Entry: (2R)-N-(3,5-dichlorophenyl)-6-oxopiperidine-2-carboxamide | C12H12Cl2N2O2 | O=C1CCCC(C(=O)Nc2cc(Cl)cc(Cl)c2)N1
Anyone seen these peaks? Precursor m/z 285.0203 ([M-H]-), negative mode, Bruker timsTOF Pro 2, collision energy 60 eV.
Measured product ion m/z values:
88.0200	246	C6H2N-
93.0219	30
159.9726	999	C6H4Cl2N-
159.9782	141
Collision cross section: 164.0
